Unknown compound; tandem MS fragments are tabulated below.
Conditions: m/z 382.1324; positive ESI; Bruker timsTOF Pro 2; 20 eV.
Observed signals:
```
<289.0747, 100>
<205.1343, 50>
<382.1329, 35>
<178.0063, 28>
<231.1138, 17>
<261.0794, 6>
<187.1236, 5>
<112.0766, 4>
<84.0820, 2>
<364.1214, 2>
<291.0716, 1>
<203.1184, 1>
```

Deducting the [M+H]+ adduct from the precursor gives 382.1324 - 1.0073 = 381.1251 Da.
Of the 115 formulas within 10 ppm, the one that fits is C21H20ClN3O2 (+1.9 ppm, RDBE 13).
Which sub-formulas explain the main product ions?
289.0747 C15H14ClN2O2+, loss of C6H7N
261.0794 C14H14ClN2O+, loss of C7H7NO
205.1343 C12H17N2O+, loss of C9H4ClNO
187.1236 C12H15N2+, loss of C9H6ClNO2
178.0063 C9H5ClNO+, loss of C12H16N2O
112.0766 C6H10NO+, loss of C15H11ClN2O
Substructures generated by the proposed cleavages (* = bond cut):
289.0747 *C(=O)C1CCCN(C(=O)c2cc3cc(Cl)ccc3[nH]2)C1
261.0794 *C1CCCN(C(=O)c2cc3cc(Cl)ccc3[nH]2)C1
205.1343 *N1CCCC(C(=O)Nc2ccccc2)C1
178.0063 *C(=O)c1cc2cc(Cl)ccc2[nH]1
Structure: O=C(Nc1ccccc1)C1CCCN(C(=O)c2cc3cc(Cl)ccc3[nH]2)C1 (C21H20ClN3O2).
